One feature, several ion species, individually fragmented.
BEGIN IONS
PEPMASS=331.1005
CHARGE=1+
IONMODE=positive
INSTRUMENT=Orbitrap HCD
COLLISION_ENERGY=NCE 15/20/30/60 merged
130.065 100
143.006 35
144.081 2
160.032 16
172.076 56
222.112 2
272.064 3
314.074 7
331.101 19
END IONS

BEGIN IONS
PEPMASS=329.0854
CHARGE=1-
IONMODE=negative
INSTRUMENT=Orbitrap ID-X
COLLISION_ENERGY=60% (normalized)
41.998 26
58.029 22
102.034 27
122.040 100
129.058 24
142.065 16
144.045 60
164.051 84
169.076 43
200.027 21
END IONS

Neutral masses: 330.0932 from 331.1005 as [M+H]+, 330.0927 from 329.0854 as [M-H]-.
Predicted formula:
C18H16ClFN2O
Assign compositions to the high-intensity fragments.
from the [M+H]+ precursor, 314.074 C18H14ClFNO+; 172.076 C11H10NO+; 160.032 C7H8ClFN+; 143.006 C7H5ClF+; 130.065 C9H8N+
Proper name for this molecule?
N-[(3-CHLORO-4-FLUOROPHENYL)METHYL]-3-(1H-INDOL-5-YL)PROPANAMIDE
Putative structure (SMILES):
c1c(CNC(=O)CCc2ccc3[nH]ccc3c2)ccc(F)c1Cl
